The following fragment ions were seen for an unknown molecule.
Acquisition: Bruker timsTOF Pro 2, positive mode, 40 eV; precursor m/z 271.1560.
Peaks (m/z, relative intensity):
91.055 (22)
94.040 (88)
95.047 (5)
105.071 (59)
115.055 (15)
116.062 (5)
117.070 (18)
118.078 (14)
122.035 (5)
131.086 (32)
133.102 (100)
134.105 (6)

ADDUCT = [M+H]+
FORMULA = C15H18N4O
SMILES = Cc1cc(C)cc(CCNC(=O)c2nccnc2N)c1
